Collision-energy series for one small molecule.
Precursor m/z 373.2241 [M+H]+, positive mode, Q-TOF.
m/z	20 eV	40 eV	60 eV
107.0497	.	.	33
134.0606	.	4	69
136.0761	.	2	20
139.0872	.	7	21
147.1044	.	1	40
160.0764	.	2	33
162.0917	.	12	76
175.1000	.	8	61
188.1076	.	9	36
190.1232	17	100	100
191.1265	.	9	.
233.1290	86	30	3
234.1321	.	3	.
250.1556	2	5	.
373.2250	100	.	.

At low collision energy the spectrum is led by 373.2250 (C20H29N4O3+); at high energy, 190.1232 (C12H16NO+) takes over.
{"fragments": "233.1290 C13H17N2O2+, 190.1232 C12H16NO+, 188.1076 C12H14NO+, 175.1000 C9H11N4+, 162.0917 C10H12NO+, 160.0764 C10H10NO+, 147.1044 C10H13N+, 139.0872 C7H11N2O+", "formula": "C20H28N4O3", "smiles": "COc1cccc(N2CCCC(NC(=O)N3CCN(C4CC4)C(=O)C3)C2)c1", "name": "4-cyclopropyl-N-[1-(3-methoxyphenyl)piperidin-3-yl]-3-oxopiperazine-1-carboxamide"}
